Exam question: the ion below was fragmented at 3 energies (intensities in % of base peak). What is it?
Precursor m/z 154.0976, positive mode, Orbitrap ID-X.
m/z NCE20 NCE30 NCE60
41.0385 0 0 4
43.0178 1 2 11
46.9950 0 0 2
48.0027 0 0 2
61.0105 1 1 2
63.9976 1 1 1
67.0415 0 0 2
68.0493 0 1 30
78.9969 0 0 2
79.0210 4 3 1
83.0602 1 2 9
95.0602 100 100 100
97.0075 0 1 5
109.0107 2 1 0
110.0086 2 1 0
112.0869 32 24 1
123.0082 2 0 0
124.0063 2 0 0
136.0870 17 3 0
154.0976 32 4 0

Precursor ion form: [M+H]+. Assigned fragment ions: 136.0870 C7H10N3+, 112.0869 C5H10N3+, 95.0602 C5H7N2+, 68.0493 C4H6N+, 43.0178 C2H3O+. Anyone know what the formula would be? C7H11N3O. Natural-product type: Alkaloids; Histidine alkaloids. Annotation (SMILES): C(C)(=O)NCCc1cnc[nH]1. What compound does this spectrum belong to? N-Acetylhistamine. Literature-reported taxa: Spinacia oleracea, Caenorhabditis elegans.
